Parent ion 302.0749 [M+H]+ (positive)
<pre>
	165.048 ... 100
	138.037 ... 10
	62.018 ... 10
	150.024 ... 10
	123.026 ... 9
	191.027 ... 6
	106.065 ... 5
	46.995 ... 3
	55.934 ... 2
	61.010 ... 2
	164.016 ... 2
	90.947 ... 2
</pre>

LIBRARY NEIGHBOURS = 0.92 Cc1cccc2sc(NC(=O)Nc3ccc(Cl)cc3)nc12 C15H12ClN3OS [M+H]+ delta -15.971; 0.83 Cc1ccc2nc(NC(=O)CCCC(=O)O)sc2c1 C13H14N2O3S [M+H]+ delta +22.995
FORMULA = C15H12FN3OS
SMILES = Cc1ccc2nc(NC(=O)Nc3ccc(F)cc3)sc2c1
INSTRUMENT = Orbitrap ID-X
COLLISION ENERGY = NCE 60%
